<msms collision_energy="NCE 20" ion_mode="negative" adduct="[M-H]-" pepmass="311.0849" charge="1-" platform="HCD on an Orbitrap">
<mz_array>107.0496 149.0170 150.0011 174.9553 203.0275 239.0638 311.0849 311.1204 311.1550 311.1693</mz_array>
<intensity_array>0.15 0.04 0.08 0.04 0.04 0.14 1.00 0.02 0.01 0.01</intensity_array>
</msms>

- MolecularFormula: C17H16N2O2S
- SMILES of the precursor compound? c1cccc(C)c1OC(C)C(=O)Nc1nc2ccccc2s1
- Common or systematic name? N-(1,3-benzothiazol-2-yl)-2-(2-methylphenoxy)propanamide
